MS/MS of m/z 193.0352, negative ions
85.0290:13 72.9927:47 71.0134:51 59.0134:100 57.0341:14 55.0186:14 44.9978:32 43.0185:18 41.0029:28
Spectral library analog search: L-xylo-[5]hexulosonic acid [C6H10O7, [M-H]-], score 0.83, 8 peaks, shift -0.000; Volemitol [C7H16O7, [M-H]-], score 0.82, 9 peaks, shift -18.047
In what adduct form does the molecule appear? [M-H]-
Theoretical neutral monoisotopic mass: 194.0427
Give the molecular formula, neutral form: C6H10O7
Molecular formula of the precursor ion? C6H9O7-
Is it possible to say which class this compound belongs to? Carbohydrates and carbohydrate conjugates
Any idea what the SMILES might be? O=C(O)C1OC(O)C(O)C(O)C1O
Which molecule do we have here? D-GlcA
Instrument: Orbitrap ID-X
Collision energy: 60% (normalized)
